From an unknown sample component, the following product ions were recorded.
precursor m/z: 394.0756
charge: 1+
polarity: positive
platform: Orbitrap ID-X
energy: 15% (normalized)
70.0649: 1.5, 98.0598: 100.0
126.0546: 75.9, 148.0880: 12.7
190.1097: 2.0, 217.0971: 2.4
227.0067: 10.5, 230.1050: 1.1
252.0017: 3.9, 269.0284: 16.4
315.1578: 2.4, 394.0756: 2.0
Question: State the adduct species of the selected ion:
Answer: [M+H]+
Question: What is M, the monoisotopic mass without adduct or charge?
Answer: 393.0688
Question: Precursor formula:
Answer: C17H21BrN3O3+
Question: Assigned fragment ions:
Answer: 269.0284 C11H14BrN2O+; 126.0546 C6H8NO2+; 98.0598 C5H8NO+
Question: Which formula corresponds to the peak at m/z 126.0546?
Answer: C6H8NO2+
Question: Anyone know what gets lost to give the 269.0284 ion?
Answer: C6H7NO2
Question: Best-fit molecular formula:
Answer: C17H20BrN3O3
Question: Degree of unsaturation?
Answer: 9
Question: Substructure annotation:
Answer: lactam; benzene ring; aryl bromide
Question: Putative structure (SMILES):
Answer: CC(C)C(Oc1ccc(Br)cc1)c1noc(CN2CCCC2=O)n1
